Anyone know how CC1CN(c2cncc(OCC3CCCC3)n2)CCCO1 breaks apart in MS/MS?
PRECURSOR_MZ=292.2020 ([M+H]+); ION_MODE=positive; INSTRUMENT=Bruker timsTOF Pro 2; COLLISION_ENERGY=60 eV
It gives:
# above 30% of base peak
96.058 [C4H6N3+],124.052 [C5H6N3O+],136.052 [C6H6N3O+],152.083 [C7H10N3O+]
# 5-30%
80.051 [C5H6N+],83.049 [C5H7O+],95.025 [C4H3N2O+],95.062 [C5H7N2+],97.073,107.061 [C6H7N2+],109.077 [C6H9N2+],123.056 [C6H7N2O+],124.088 [C6H10N3+],135.056 [C7H7N2O+],181.099,210.124 [C10H16N3O2+]
